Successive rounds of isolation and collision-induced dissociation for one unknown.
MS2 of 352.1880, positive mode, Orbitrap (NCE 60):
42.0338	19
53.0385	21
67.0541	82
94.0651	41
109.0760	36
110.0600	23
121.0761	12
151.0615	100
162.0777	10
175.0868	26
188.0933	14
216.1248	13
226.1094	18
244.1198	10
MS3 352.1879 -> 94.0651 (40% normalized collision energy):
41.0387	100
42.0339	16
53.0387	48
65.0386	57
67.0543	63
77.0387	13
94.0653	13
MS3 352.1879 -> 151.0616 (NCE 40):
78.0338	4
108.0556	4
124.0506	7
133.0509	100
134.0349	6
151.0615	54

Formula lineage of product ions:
C18H22N7O+ -(C12H14N6O)-> C6H8N+
1. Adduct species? [M+H]+
2. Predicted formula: C18H21N7O
3. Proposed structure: Cc1ccc(NC(=O)C2CCCN(c3ncnc4c3cnn4C)C2)nc1
